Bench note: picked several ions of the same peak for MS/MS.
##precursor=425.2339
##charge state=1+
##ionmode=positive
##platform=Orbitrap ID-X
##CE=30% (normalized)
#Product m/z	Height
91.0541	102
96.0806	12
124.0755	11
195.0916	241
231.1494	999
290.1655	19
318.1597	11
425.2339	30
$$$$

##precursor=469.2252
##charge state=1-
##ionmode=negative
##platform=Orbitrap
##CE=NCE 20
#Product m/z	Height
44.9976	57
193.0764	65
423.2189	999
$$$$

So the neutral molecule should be 424.2266 from 425.2339 as [M+H]+; 424.2270 from 469.2252 as [M+HCOO]-.
Q: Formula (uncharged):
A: C27H28N4O
Q: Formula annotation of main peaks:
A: from the [M+HCOO]- precursor, 423.2189 C27H27N4O-, 193.0764 C13H9N2-
Q: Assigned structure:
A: O=C(NCc1ccccc1)C(C1CCNCC1)n1c(-c2ccccc2)nc2ccccc21
